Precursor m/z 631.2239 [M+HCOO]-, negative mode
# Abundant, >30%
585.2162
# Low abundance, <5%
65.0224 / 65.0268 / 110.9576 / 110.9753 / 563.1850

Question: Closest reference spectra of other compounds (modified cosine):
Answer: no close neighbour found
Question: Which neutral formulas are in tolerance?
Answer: C31H32FN6O3P (-0.1 ppm), C23H33F6N6O3P (+0.2 ppm), C31H42Cl2F2O2S (+1.1 ppm), C32H34N4O5S (+1.2 ppm), C25H44Cl2N2O7S (+1.8 ppm); 320 CHNOPSFCl formulas within 5 ppm
Question: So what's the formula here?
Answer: C32H34N4O5S
Question: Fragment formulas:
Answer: 585.2162 C32H33N4O5S-
Question: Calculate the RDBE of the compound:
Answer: 18
Question: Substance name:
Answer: Orexin 2 Receptor Agonist
Question: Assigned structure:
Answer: COc1ccc(-c2cccc(C(=O)N(C)C)c2)cc1S(=O)(=O)Nc1cccc(NCCNC(=O)c2cccc(C)c2)c1
Question: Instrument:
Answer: Orbitrap ID-X
Question: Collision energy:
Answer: 15% (normalized)
